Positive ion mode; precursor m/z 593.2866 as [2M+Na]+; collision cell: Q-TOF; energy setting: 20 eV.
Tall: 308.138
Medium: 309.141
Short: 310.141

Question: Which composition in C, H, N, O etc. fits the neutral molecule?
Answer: C16H19N3O2
Question: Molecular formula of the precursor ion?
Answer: C32H38N6NaO4+
